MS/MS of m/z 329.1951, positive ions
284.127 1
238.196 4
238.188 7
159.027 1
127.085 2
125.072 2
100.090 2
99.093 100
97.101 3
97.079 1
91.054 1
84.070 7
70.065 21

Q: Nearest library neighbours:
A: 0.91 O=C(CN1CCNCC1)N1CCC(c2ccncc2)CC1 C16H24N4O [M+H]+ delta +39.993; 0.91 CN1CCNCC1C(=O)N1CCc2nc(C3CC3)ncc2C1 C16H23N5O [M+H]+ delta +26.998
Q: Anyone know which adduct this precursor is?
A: [M+Na]+
Q: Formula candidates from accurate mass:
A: C16H26N4O2 (+1.0 ppm), C13H27FN4O3 (-2.7 ppm), C15H31ClN2O2 (-5.0 ppm), C9H23FN10O (+6.0 ppm), C12H22N10 (+9.8 ppm); 12 CHNOPSFCl formulas within 10 ppm
Q: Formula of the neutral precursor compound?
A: C16H26N4O2
Q: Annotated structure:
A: CC1(CNC(=O)N2CCN(Cc3ccon3)CC2)CCCC1
Q: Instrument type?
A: Bruker timsTOF Pro 2
Q: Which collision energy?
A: 40 eV
Q: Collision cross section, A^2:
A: 177.8
